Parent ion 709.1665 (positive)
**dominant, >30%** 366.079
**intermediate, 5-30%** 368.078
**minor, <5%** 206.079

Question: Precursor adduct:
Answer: [2M+Na]+
Question: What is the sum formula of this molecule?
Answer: C15H18FNO5S
Question: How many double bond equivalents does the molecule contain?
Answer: 7
Question: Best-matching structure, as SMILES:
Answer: CC(CC(=O)N1CCCC1C(=O)O)S(=O)(=O)c1ccc(F)cc1
Question: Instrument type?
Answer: Bruker timsTOF Pro 2
Question: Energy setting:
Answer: 40 eV
Question: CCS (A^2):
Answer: 247.8
